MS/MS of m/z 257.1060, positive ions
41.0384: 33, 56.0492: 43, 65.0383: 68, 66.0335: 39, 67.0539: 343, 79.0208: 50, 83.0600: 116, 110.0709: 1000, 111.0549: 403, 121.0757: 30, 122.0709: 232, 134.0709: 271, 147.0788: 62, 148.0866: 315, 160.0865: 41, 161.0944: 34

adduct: [M+H]+
neutral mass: 256.0994
candidate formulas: C9H18ClFN2O3 (-1.1 ppm), C10H16N4O2S (-2.6 ppm), C8H10F2N8 (-3.6 ppm), C11H22Cl2O2 (-3.8 ppm); 11 CHNOPSFCl formulas within 5 ppm
formula: C10H16N4O2S
rdbe: 5
groups: sulfonamide, pyrimidine
smiles: Cc1cnc(NCC2(S(N)(=O)=O)CCC2)nc1
instrument: Orbitrap ID-X
collision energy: NCE 60
